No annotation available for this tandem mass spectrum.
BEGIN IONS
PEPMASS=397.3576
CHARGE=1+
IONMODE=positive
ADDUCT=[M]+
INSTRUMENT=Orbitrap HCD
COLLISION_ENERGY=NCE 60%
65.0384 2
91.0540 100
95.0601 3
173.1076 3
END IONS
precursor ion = C27H45N2+
fragments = 173.1076 C11H13N2+, 95.0601 C5H7N2+, 91.0540 C7H7+
diagnostic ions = 91.0540 = benzyl/tropylium
formula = C27H45N2+
class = Azoles / Imidazoles
groups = benzene ring, imidazole, long alkyl chain
smiles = C(CCCCCCCCCC)CCCCCn1cc[n+](Cc2ccccc2)c1C
